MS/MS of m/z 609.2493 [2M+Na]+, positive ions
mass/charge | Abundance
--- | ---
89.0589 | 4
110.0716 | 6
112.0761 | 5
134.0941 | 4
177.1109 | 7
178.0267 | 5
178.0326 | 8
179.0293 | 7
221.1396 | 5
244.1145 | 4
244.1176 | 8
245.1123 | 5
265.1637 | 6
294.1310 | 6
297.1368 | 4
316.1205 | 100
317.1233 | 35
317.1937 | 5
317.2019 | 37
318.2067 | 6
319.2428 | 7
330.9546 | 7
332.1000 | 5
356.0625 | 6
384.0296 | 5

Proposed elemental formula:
C13H19N5OS
SMILES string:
CC(C)(C)c1cnc(CSc2nnc(N)n2C2CC2)o1
Which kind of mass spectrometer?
Bruker timsTOF Pro 2
Collision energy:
stepped 20/40/60 eV
Collision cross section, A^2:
251.2
